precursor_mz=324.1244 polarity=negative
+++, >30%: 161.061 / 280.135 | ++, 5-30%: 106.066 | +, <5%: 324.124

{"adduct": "[M-H]-", "neutral_mass": "325.1314", "formula": "C19H19NO4", "neutral_losses": "CO2 (carbon dioxide) to 280.135", "smiles": "Cc1cc2c(cc1C)C(C(=O)Nc1cccc(CC(=O)O)c1)CO2", "instrument": "Bruker timsTOF Pro 2", "collision_energy": "20 eV", "ccs": "184.0"}
